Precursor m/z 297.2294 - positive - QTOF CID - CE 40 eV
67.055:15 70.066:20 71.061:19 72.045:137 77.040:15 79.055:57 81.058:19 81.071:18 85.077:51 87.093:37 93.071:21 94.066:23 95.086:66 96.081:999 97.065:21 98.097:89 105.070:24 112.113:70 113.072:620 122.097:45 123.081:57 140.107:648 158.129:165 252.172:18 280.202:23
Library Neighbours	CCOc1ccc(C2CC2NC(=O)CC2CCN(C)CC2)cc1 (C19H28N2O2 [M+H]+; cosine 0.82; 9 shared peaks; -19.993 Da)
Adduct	[M+H]+
Formula	C15H28N4O2
Fragments	158.129 C7H16N3O+; 140.107 C8H14NO+; 113.072 C5H9N2O+; 112.113 C7H14N+; 98.097 C6H12N+; 96.081 C6H10N+; 95.086 C7H11+; 72.045 C3H6NO+
Smiles	CN(C)C(=O)N1CCN(C(=O)CC2CCCNCC2)CC1
